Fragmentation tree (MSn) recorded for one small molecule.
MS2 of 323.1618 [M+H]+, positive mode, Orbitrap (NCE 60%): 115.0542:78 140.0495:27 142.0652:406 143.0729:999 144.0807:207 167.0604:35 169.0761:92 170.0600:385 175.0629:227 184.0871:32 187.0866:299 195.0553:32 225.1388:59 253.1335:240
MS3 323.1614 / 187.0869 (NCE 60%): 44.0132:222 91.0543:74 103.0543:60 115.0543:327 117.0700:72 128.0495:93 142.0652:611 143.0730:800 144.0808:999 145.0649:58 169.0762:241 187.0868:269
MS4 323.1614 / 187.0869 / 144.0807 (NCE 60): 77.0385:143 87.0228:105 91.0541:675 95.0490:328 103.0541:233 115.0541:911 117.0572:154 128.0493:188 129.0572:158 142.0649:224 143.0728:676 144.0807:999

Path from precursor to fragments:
C17H19N6O+, minus C6H8N4 gives C11H11N2O+, minus CHNO gives C10H10N+
{"formula": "C17H18N6O", "smiles": "Cc1ccnc2ccc(C(=O)NC3(c4nn[nH]n4)CCCC3)cc12"}
